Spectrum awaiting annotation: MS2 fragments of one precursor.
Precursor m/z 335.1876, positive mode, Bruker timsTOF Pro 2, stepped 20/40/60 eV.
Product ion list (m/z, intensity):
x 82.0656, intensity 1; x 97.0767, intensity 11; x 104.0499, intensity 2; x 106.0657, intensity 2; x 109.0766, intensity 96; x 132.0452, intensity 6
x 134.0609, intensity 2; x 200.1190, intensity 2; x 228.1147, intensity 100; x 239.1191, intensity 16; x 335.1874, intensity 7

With [M+H]+ as the ion type, we get M = 335.1876 - 1.0073 = 334.1803.
Mass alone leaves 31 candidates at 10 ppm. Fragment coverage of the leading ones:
C17H23FN4O2 -0.5 ppm, 93%
C12H24ClFN8 +2.0 ppm, 98%
C20H22N4O +2.9 ppm, 100%
C10H20F2N10O +4.1 ppm, 98%
Selected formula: C20H22N4O (error +2.9 ppm, RDBE 12).
Formulas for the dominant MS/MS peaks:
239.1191 C15H15N2O+, loss of C5H8N2
228.1147 C13H14N3O+, loss of C7H9N
132.0452 C8H6NO+, loss of C12H17N3
109.0766 C6H9N2+, loss of C14H14N2O
97.0767 C5H9N2+, loss of C15H14N2O
Each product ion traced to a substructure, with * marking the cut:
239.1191 *CNc1cccc(C(=O)N(C)c2ccccc2)c1
228.1147 *C(=O)c1cccc(NCc2cn(C)nc2C)c1
132.0452 *C(=O)N(C)c1ccccc1
109.0766 *Cc1cn(C)nc1C
Pretty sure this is 3-{[(1,3-dimethyl-1H-pyrazol-4-yl)methyl]amino}-N-methyl-N-phenylbenzamide, C20H22N4O, SMILES c1cccc(N(C)C(=O)c2cccc(NCc3cn(C)nc3C)c2)c1.
